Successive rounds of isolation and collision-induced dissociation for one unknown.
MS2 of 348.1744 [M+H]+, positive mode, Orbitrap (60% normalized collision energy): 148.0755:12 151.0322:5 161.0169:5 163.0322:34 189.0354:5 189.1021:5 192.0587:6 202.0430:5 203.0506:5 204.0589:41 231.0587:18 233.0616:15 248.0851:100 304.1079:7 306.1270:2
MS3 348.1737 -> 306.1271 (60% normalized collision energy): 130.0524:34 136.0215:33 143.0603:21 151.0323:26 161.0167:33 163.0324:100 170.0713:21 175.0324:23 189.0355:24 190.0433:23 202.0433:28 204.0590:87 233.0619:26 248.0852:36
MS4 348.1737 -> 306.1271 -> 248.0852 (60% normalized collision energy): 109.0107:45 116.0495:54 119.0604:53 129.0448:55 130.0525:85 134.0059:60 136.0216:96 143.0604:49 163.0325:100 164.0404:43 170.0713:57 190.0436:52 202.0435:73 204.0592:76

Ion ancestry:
C18H26N3O2S+ -(C3H6)-> C15H20N3O2S+ -(C3H6O)-> C12H14N3OS+
{"formula": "C18H25N3O2S", "smiles": "CC(C)Sc1nc(N2CCOCC2)c2c(c1C#N)CC(C)(C)OC2"}
